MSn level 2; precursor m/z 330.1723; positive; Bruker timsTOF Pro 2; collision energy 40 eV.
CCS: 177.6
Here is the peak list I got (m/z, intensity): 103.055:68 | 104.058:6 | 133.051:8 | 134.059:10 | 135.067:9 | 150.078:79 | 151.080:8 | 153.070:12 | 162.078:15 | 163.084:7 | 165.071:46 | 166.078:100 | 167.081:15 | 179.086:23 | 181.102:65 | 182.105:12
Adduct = [M+H]+
Neutral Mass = 329.1640
Precursor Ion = C20H20N5+
Formula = C20H19N5
Rdbe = 14
Smiles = Cn1cnc2c(NCC(c3ccccc3)c3ccccc3)ncnc21
